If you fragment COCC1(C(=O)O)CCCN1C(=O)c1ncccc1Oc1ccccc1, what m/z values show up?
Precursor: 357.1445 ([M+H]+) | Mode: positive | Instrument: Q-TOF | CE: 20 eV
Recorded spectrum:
114.0916:993[C6H12NO+] 198.0552:737[C12H8NO2+] 311.1394:999[C18H19N2O3+] 325.1186:435[C18H17N2O4+] 357.1449:294[C19H21N2O5+]
CCS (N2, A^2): 179.5
